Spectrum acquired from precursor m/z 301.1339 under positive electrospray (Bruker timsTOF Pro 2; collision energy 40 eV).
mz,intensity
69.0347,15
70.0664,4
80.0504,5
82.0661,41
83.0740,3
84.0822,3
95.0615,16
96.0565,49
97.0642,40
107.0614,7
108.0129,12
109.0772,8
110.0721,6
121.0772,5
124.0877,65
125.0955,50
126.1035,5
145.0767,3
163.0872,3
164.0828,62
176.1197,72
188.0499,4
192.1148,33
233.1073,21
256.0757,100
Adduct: [M+H]+
Calc. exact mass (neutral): 300.1256
Annotated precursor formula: C12H21N4O3S+
Which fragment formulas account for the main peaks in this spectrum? 256.0757 C10H14N3O3S+; 176.1197 C10H14N3+; 164.0828 C8H10N3O+; 124.0877 C6H10N3+; 82.0661 C5H8N+
Propose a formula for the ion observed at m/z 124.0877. C6H10N3+
List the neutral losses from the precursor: C2H7N (dimethylamine or ethylamine) to 256.0757
What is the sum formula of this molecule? C12H20N4O3S
Rings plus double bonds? 5
Identify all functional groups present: sulfonamide, piperidine
Tentative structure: CN(C)S(=O)(=O)N1CCCC(c2noc(C3CC3)n2)C1
